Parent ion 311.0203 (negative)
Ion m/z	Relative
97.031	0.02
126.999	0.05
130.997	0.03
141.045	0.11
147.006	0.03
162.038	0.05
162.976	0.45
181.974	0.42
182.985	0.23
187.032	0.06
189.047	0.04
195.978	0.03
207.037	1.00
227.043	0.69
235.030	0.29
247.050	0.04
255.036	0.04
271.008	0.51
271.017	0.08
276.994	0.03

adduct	[M-H]-
formula	C14H8ClF3N2O
fragments	271.008 C14H5ClFN2O-; 255.036 C14H5F2N2O-; 247.050 C13H6F3N2-; 235.030 C14H4FN2O-; 227.043 C13H5F2N2-
smiles	N#Cc1ccc(Cn2cc(C(F)(F)F)cc(Cl)c2=O)cc1
instrument	Bruker timsTOF Pro 2
collision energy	40 eV
ccs	161.8
